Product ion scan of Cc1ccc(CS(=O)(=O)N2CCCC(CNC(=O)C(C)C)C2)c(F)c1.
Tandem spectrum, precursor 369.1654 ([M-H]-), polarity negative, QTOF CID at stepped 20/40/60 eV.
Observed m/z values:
MZ 295.139; y 5 / MZ 247.109; y 9 / MZ 183.150; y 100 / MZ 86.061; y 7
